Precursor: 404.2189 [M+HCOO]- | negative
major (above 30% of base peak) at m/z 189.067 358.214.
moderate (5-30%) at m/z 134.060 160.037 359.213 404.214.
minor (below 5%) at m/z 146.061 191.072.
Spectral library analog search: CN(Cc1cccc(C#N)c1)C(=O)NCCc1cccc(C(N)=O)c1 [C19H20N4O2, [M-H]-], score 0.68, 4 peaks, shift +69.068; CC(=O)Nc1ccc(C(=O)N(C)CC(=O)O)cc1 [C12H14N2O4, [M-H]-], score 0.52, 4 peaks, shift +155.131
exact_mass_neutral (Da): 359.2209
Molecular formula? C20H29N3O3
What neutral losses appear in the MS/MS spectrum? CH2O2 (formic acid from the adduct) to 358.214
Structure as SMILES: NC(=O)c1cccc(CCNC(=O)N2CCC(OC3CCCC3)CC2)c1
MS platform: Bruker timsTOF Pro 2
CE: stepped 20/40/60 eV
Collision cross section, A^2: 198.7
